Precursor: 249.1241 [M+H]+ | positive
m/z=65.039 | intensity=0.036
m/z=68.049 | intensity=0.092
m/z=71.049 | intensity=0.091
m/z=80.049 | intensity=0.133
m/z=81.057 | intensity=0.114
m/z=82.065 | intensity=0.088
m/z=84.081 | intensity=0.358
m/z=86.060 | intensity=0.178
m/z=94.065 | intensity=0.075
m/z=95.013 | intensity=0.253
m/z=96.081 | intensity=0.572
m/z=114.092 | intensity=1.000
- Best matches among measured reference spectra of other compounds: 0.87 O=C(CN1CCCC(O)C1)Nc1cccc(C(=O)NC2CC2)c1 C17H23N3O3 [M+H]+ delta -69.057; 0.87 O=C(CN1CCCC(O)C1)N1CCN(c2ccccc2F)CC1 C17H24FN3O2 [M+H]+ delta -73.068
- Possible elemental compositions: C10H17FN2O4 (-1.7 ppm), C13H16N2O3 (+2.9 ppm), C11H18F2N2S (+3.8 ppm), C12H21ClO3 (-4.4 ppm), C8H16F4N2O2 (+8.2 ppm); 10 CHNOPSFCl formulas within 10 ppm
- Which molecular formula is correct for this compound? C13H16N2O3
- Informative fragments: 84.081 = tetrahydropyridinium (piperidine type)
- Candidate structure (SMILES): OC1CCCN(Cc2cc(-c3ccco3)on2)C1
- Give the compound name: 1-{[5-(furan-2-yl)-1,2-oxazol-3-yl]methyl}piperidin-3-ol
- Instrument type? Bruker timsTOF Pro 2
- Energy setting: 60 eV
- CCS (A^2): 157.3
